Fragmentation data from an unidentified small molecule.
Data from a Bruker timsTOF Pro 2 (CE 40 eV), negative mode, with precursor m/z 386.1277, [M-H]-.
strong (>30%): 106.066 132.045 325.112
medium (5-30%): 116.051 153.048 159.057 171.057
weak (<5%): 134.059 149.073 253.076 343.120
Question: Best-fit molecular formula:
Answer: C20H22ClN3O3
Question: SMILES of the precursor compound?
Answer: CC(C)(CNC(=O)C(=O)Nc1ccccc1CC(N)=O)c1cccc(Cl)c1
